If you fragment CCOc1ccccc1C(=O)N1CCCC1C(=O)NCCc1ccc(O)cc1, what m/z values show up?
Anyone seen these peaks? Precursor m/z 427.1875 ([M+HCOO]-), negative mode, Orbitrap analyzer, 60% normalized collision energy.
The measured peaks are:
strong (>30%): 44.998 114.056 118.030 215.083
medium (5-30%): 41.998 93.034 113.072 136.040 144.045 190.087 233.130
weak (<5%): 106.042
